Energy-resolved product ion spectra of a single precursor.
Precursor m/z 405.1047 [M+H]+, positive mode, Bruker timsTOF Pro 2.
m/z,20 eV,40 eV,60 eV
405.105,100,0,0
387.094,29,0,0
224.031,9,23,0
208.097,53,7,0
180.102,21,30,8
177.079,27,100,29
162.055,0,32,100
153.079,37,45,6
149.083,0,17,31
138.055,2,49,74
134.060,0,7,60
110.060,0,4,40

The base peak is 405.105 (C15H19F2N4O5S+) when the collision energy is low and 162.055 (C9H8NO2+) when it is high.
fragments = 387.094 C15H17F2N4O4S+, 208.097 C11H14NO3+, 180.102 C10H14NO2+, 162.055 C9H8NO2+, 138.055 C7H8NO2+, 134.060 C8H8NO+, 110.060 C6H8NO+
formula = C15H18F2N4O5S
smiles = COc1cc(NC(=O)C(C)n2nc(C(F)F)c(S(C)(=O)=O)n2)ccc1OC
